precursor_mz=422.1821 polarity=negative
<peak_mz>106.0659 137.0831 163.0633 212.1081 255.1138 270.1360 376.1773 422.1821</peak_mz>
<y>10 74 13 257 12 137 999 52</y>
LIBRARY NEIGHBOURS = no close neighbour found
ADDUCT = [M+HCOO]-
CANDIDATE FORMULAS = C18H29F2NO3S (+0.7 ppm), C13H27N7O4S (-1.7 ppm), C21H23N5O2 (-3.4 ppm), C15H29Cl2N7 (-6.0 ppm), C14H25F2N7OS (+7.9 ppm); 59 CHNOPSFCl formulas within 10 ppm
FORMULA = C21H23N5O2
FRAGMENTS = 376.1773 C21H22N5O2-, 270.1360 C14H16N5O-, 212.1081 C14H14NO-, 137.0831 C6H9N4-
NEUTRAL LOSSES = CH2O2 (formic acid from the adduct) to 376.1773
SMILES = c1cccc(CNC(=O)NC2CCc3ncnn3C2)c1Oc1cccc(C)c1
INSTRUMENT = Bruker timsTOF Pro 2
COLLISION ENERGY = 20 eV
CCS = 207.5
